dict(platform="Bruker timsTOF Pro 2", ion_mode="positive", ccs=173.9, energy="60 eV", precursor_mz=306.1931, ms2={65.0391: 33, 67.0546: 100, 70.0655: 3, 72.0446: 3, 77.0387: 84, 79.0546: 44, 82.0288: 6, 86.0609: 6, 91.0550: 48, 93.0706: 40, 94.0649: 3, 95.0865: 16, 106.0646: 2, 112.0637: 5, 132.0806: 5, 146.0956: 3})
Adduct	[M+H]+
Formula	C15H23N5O2
Precursor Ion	C15H24N5O2+
Fragments	95.0865 C7H11+; 93.0706 C7H9+; 91.0550 C7H7+; 86.0609 C4H8NO+; 79.0546 C6H7+; 77.0387 C6H5+; 67.0546 C5H7+; 65.0391 C5H5+
Smiles	CN(C)C(=O)Cn1cc(C(=O)N(C)C(C2CC2)C2CC2)nn1
